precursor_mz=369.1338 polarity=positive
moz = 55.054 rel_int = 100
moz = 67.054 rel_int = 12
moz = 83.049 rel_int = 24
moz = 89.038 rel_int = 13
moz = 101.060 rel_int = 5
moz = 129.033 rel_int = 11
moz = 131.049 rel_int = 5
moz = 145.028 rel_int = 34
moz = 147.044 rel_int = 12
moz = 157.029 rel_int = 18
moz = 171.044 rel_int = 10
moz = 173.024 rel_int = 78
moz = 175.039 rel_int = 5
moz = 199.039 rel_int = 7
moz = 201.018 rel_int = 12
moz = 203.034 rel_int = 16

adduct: [M+H-H2O]+
neutral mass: 386.1366
candidate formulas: C12H16F2N10O3 (-1.0 ppm), C21H22O7 (+1.4 ppm), C13H23F5O7 (+1.8 ppm), C11H20F2N6O7 (+2.4 ppm), C19H27FO3S2 (-3.8 ppm); 63 CHNOPSFCl formulas within 5 ppm
formula: C21H22O7
fragments: 203.034 C11H7O4+, 173.024 C10H5O3+, 157.029 C10H5O2+, 83.049 C5H7O+, 55.054 C4H7+
class: Phenylpropanoids and polyketides > Coumarins and derivatives > Furanocoumarins
groups: ester; alcohol; benzene ring; furan
smiles: CC=C(C)C(=O)OC(C)(C)C(O)COc1c2occc2cc2ccc(=O)oc12
instrument: Orbitrap ID-X
collision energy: NCE 60
